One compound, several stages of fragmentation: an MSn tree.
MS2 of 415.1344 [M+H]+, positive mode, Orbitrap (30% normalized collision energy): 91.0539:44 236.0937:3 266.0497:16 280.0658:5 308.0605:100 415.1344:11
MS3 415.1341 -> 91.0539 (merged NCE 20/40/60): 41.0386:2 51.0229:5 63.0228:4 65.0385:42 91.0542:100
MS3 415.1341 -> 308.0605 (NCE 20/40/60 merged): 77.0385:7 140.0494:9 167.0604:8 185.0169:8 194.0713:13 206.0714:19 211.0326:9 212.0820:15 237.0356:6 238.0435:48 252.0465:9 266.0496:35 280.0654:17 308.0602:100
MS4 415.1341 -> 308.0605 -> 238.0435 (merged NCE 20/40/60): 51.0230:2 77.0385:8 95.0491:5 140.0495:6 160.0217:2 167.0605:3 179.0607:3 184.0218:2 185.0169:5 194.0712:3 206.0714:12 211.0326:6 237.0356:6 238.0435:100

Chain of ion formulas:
C22H19N6OS+ -(C15H12N6OS)-> C7H7+
C22H19N6OS+ -(C7H9N)-> C15H10N5OS+
1. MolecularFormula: C22H18N6OS
2. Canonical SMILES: O=C(CSc1nnc2c3cc(-c4ccccc4)nn3ccn12)NCc1ccccc1
3. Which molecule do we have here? N-BENZYL-2-[(9-PHENYLPYRAZOLO[1,5-A][1,2,4]TRIAZOLO[3,4-C]PYRAZIN-3-YL)SULFANYL]ACETAMIDE
